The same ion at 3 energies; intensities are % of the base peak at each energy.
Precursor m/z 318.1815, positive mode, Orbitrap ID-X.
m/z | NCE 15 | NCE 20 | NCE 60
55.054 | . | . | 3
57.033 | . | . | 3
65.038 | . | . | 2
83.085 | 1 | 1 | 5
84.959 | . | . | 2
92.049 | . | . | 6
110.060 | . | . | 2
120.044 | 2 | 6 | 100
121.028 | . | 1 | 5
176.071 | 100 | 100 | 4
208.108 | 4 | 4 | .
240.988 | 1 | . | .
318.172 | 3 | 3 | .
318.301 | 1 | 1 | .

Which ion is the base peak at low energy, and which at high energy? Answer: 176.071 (C10H10NO2+) and 120.044 (C7H6NO+), respectively.
Which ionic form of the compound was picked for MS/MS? [M+H]+. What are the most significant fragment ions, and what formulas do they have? 176.071 C10H10NO2+, 120.044 C7H6NO+. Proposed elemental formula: C17H23N3O3. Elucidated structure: CCC(=O)Nc1ccc(C(=O)NNC(=O)C2CCCCC2)cc1. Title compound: N-(4-{[2-(cyclohexylcarbonyl)hydrazino]carbonyl}phenyl)propanamide.
